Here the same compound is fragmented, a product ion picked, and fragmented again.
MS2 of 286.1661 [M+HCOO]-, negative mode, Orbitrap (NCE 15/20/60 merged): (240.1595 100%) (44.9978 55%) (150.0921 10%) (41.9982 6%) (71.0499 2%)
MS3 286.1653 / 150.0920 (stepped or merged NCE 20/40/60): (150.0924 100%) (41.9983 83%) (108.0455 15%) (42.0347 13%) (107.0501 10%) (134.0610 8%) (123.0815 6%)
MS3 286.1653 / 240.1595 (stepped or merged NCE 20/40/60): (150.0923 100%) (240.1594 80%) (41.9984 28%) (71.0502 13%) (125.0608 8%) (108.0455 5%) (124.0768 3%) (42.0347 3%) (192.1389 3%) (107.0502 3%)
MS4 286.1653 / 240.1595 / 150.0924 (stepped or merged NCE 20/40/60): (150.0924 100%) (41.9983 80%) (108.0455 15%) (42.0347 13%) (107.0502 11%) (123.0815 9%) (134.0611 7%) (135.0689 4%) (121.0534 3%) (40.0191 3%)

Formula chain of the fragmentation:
C14H24NO5-, minus C5H12O4 gives C9H12NO-
C14H24NO5-, minus CH2O2 gives C13H22NO3-, minus C4H10O2 gives C9H12NO-
Formula	C13H23NO3
Smiles	CC=CC=C(C)C(=O)NC(CO)C(C)(O)CC
